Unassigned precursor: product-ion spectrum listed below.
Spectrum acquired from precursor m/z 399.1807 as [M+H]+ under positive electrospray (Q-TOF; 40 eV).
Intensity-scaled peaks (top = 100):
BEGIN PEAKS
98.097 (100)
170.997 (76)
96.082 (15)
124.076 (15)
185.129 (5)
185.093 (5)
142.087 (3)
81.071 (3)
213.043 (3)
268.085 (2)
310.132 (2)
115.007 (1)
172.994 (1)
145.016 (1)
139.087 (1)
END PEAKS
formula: C18H27ClN4O4
smiles: CC(C)Oc1ncc(Cl)cc1NC(=O)N1CCCC(N(C)CC(=O)O)CC1
name: 2-[(1-{[5-chloro-2-(propan-2-yloxy)pyridin-3-yl]carbamoyl}azepan-4-yl)(methyl)amino]acetic acid
